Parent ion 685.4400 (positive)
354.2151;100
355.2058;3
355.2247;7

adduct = [2M+Na]+
neutral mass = 331.2260
formula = C19H29N3O2
fragments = 354.2151 C19H29N3NaO2+
instrument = Bruker timsTOF Pro 2
collision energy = 20 eV
ccs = 254.6
